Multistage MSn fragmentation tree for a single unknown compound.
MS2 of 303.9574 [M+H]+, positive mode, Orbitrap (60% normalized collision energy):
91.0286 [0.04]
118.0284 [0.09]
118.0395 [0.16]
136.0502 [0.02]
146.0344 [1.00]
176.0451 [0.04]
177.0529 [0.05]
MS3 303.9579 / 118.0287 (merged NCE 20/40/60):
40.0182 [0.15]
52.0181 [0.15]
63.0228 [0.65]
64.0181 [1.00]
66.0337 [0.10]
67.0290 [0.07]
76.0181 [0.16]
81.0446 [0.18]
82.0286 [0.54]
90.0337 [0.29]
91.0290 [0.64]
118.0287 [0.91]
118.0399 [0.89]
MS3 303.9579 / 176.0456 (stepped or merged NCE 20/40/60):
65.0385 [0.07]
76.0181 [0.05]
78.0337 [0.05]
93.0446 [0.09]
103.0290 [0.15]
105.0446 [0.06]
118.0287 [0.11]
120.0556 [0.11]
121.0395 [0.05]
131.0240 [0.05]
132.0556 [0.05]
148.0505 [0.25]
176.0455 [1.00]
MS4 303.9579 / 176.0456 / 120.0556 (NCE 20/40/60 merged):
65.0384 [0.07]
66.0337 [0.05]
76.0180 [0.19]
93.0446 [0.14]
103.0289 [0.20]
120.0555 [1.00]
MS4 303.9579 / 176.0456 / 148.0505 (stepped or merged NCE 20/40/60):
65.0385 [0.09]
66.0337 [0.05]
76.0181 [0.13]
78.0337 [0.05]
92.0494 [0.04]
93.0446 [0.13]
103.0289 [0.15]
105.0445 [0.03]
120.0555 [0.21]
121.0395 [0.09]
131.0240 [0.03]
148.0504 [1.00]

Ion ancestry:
C8H7IN3O2+, minus HI gives C8H6N3O2+, minus C2O2 gives C6H6N3+
C8H7IN3O2+, minus HI gives C8H6N3O2+, minus CO gives C7H6N3O+
1. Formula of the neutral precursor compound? C8H6IN3O2
2. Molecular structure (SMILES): C(=O)(OC)c1cnc2n[nH]c(I)c2c1
3. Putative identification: METHYL 3-IODO-1H-PYRAZOLO[3,4-B]PYRIDINE-5-CARBOXYLATE
